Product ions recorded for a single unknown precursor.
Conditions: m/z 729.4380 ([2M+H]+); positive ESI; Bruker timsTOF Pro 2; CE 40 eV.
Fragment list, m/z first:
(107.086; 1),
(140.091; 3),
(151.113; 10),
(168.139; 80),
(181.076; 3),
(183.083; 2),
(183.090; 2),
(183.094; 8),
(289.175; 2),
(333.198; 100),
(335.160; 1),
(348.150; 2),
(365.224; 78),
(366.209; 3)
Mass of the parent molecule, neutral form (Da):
364.2162
Formula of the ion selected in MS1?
C40H59F2N4O6+
Top-ranked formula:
C20H29FN2O3
Detected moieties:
methoxy; urea; benzene ring; aryl fluoride
Structure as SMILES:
COCc1cc(CNC(=O)NC2CCC3(CCOCC3)CC2)ccc1F
